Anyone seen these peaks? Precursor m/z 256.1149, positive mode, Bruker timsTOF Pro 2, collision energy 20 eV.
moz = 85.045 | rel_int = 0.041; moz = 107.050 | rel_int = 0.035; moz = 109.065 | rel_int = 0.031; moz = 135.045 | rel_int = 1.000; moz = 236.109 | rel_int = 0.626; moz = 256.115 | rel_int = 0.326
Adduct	[M+H]+
Candidate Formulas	C6H15F2N7S (-0.6 ppm), C13H15F2NO2 (+2.1 ppm), C10H16F3NO3 (-2.4 ppm), C16H14FNO (+6.6 ppm), C9H22NO3PS (+7.1 ppm); 15 CHNOPSFCl formulas within 10 ppm
Formula	C13H15F2NO2
Fragments	236.109 C13H15FNO2+, 135.045 C8H7O2+, 85.045 C5H6F+
Neutral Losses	FH (hydrogen fluoride) to 236.109
Diagnostic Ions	135.045 = methylenedioxybenzyl or methoxybenzoyl
Groups	amide; methoxy; benzene ring
Smiles	COc1cccc(C(=O)NCC2CC(F)(F)C2)c1
